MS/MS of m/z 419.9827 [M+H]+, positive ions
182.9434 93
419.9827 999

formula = C17H14BrN3OS2
precursor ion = C17H15BrN3OS2+
fragments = 182.9434 C7H4BrO+
smiles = Nc1nc(SCC(=O)c2ccc(Br)cc2)nc2sc3c(c12)CCC3
instrument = Orbitrap ID-X
collision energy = NCE 20%
